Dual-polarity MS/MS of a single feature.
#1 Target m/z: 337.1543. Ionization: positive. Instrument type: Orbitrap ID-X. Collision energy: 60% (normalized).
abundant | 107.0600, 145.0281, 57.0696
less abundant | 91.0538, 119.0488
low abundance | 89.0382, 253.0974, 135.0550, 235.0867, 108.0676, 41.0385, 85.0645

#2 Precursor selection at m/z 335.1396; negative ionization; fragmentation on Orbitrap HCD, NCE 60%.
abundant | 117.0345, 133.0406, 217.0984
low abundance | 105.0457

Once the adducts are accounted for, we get 336.1470 from 337.1543 as [M+H]+; 336.1469 from 335.1396 as [M-H]-.
FORMULA: C20H20N2O3
FRAGMENTS: from the [M-H]- precursor, 217.0984 C12H13N2O2-; 133.0406 C7H5N2O-; 117.0345 C8H5O-; 105.0457 C6H5N2-
SMILES: c1(C(=O)Nc2ccc(NC(=O)CC(C)C)cc2)cc2ccccc2o1
